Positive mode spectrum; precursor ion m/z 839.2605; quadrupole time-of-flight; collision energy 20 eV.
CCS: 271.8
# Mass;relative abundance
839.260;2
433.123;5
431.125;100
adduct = [2M+Na]+
formula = C22H21ClN4O2
